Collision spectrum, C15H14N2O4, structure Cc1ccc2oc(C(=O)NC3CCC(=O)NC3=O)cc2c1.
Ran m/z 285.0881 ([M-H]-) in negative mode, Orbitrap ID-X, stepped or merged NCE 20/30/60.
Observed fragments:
m/z	Abundance	annotation
41.9981	250	CNO-
82.0293	115	C4H4NO-
97.0401	52	C4H5N2O-
110.0244	77	C5H4NO2-
131.0497	394	C9H7O-
153.0301	454	C6H5N2O3-
214.0886	31
285.0882	1000	C15H13N2O4-
